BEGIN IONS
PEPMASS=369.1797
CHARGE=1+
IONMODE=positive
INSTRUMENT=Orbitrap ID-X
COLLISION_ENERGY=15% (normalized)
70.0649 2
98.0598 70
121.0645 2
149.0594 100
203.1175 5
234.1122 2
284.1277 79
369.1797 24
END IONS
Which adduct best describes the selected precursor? [M+H]+
Precursor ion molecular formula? C21H25N2O4+
Which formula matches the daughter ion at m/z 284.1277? C17H18NO3+
Interpret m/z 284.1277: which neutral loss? C4H7NO
Proposed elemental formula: C21H24N2O4
Calc. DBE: 11
What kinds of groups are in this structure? amide; lactam; methoxy; benzene ring
SMILES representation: CCOc1ccccc1C(=O)N(CN1CCCC1=O)c1ccccc1OC
